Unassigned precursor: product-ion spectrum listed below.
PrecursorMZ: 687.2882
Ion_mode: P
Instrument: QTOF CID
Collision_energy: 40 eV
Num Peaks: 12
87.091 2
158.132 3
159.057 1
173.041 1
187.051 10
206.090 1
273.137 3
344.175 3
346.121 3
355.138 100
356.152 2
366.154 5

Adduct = [2M+Na]+
Neutral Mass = 332.1485
Precursor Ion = C32H40N8NaO8+
Fragments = 355.138 C16H20N4NaO4+, 187.051 C10H7N2O2+
Formula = C16H20N4O4
Rdbe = 9
Groups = amide; pyridine; morpholine
Smiles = Cc1noc(C2C(C)OCCN2C(=O)Cn2cccc(C)c2=O)n1
